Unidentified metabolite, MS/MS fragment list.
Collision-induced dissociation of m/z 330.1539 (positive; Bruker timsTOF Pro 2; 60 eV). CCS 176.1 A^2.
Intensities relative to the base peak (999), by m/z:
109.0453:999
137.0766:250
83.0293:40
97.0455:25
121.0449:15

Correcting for [M+H]+, the parent compound comes out at 330.1539 - 1.0073 = 329.1466 Da.
formula_candidates=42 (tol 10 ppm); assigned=C16H24FNO3S; error=+1.6 ppm; rdbe=5
The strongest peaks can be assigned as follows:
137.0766 C9H10F+, loss of C7H15NO3S
109.0453 C7H6F+, loss of C9H19NO3S; fluorobenzyl
Observed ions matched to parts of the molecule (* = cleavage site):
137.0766 *C(C)(C)c1ccc(F)cc1
Assigned: 2-(4-fluorophenyl)-2-methyl-N-[2-(2-methylpropane-2-sulfonyl)ethyl]propanamide / C16H24FNO3S / CC(C)(C(=O)NCCS(=O)(=O)C(C)(C)C)c1ccc(F)cc1
